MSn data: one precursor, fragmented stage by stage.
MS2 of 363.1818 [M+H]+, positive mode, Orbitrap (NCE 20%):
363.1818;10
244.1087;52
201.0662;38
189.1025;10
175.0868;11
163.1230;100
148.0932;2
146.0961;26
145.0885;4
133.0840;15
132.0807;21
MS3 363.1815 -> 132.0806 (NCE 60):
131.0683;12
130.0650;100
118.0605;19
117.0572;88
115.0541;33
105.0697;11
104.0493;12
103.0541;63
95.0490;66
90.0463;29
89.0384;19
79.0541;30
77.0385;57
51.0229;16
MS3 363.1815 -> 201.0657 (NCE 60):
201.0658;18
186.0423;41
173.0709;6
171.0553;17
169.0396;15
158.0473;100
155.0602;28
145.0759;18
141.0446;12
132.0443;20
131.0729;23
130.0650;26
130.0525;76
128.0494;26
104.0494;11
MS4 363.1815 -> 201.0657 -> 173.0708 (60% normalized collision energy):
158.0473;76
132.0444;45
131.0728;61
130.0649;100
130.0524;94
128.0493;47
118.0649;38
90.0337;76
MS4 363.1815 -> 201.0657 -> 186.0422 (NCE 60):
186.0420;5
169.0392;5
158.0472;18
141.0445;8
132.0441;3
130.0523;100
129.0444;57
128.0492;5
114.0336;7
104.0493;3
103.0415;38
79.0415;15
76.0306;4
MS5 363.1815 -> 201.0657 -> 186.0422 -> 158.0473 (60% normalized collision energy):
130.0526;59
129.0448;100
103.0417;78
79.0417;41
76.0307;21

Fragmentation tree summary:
C21H23N4O2+ -(C12H13N3O2)-> C9H10N+
C21H23N4O2+ -(C10H14N2)-> C11H9N2O2+ -(CO)-> C10H9N2O+
C21H23N4O2+ -(C10H14N2)-> C11H9N2O2+ -(CH3)-> C10H6N2O2+ -(CO)-> C9H6N2O+
FORMULA: C21H22N4O2
SMILES: Cn1c(=O)ccc2ccc(NC(=O)NCCN3CCc4ccccc43)cc21
